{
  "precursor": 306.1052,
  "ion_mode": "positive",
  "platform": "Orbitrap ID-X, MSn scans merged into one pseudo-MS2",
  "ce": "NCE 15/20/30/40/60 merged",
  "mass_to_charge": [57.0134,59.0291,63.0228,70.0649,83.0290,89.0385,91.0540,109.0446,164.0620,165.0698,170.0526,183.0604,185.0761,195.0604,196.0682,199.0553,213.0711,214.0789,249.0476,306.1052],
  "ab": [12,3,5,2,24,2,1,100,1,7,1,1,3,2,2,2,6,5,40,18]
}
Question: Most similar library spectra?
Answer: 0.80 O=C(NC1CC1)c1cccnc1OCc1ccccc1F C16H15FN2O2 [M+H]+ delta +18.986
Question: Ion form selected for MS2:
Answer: [M+H]+
Question: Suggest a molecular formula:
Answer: C17H17ClFNO
Question: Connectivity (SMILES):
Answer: Fc1ccccc1COc1ccc(Cl)cc1CNC1CC1
